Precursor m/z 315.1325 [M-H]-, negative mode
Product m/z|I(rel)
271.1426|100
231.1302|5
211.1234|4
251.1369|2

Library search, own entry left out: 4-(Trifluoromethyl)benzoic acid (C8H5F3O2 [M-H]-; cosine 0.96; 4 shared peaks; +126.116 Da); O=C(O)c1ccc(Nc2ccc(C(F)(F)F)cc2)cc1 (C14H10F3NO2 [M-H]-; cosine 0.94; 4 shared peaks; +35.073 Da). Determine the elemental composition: C15H19F3N2O2. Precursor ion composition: C15H18F3N2O2-. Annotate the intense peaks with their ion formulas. 271.1426 C14H18F3N2-, 231.1302 C14H16FN2-, 211.1234 C14H15N2-. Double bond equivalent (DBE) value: 6. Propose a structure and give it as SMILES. CCN1CCN(Cc2ccc(C(=O)O)cc2C(F)(F)F)CC1. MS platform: Orbitrap ID-X. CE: 60% (normalized).
